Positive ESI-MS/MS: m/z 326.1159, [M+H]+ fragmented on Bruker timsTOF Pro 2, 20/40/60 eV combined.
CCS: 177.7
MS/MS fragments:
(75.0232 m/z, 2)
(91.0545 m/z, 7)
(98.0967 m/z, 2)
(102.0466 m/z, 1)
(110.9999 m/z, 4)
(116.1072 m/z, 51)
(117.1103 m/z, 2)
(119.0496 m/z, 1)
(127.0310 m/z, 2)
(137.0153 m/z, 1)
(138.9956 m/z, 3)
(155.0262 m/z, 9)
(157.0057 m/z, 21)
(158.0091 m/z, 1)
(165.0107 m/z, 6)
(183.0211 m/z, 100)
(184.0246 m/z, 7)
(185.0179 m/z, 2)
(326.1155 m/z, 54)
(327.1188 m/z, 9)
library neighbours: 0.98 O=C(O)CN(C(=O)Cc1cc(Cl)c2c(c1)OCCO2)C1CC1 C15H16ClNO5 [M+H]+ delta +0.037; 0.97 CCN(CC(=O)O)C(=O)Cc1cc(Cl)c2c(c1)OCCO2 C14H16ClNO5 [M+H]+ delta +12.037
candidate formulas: C16H20ClNO4 (+1.7 ppm), C13H17FN5O2P (-5.4 ppm), C14H19ClF3NO2 (+9.2 ppm); 56 CHNOPSFCl formulas within 10 ppm
formula: C16H20ClNO4
groups: amide; benzene ring; morpholine; aryl chloride
smiles: CC1CN(C(=O)Cc2cc(Cl)c3c(c2)OCCO3)C(C)CO1
